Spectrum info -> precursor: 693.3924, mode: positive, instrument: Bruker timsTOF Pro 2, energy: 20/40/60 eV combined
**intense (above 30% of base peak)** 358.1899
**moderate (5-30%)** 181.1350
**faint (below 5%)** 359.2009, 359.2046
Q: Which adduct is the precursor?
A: [2M+Na]+
Q: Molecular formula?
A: C18H26FN3O2
Q: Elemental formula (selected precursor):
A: C36H52F2N6NaO4+
Q: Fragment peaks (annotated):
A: 358.1899 C18H26FN3NaO2+
Q: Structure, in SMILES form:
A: C1C(NC(=O)NCC2(N(C)C)CCOCC2)C1c1cccc(F)c1
Q: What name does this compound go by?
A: 1-{[4-(dimethylamino)oxan-4-yl]methyl}-3-[2-(3-fluorophenyl)cyclopropyl]urea
